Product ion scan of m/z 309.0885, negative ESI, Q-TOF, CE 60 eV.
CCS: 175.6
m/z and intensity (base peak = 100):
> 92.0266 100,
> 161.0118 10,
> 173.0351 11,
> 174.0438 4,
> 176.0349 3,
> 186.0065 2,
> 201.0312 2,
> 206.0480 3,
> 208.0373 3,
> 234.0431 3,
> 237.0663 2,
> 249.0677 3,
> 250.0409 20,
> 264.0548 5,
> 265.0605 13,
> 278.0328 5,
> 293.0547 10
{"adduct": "[M-H]-", "formula": "C17H14N2O4", "smiles": "COc1cccc(C(=O)Nc2ccc3c(c2)C(=O)N(C)C3=O)c1"}
